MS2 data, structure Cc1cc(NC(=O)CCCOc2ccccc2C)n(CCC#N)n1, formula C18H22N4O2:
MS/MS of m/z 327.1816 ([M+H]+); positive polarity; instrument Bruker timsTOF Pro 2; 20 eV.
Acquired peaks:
mass=327.1822; rel_int=100; annotation=C18H23N4O2+ | mass=219.1247; rel_int=54; annotation=C11H15N4O+ | mass=177.0915; rel_int=14; annotation=C11H13O2+ | mass=166.0981; rel_int=14; annotation=C8H12N3O+ | mass=159.0815; rel_int=8; annotation=C11H11O+ | mass=151.0983; rel_int=66; annotation=C7H11N4+ | mass=134.0717; rel_int=5; annotation=C7H8N3+ | mass=98.0717; rel_int=6; annotation=C4H8N3+
Collision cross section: 177.5
